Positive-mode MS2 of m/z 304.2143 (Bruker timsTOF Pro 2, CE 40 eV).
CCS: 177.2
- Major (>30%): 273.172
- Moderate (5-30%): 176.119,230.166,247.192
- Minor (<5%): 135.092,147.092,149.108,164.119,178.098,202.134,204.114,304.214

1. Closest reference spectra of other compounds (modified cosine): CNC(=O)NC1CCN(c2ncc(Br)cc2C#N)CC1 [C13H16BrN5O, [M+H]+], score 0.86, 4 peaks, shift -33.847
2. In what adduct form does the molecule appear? [M+H]+
3. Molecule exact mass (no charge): 303.2059
4. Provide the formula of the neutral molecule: C16H25N5O
5. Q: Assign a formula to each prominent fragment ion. 273.172 C15H21N4O+; 247.192 C14H23N4+; 230.166 C14H20N3+; 202.134 C12H16N3+; 176.119 C10H14N3+
6. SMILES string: C(=O)(NC)NC1CCN(c2nc(C)nc3c2CCCC3)CC1
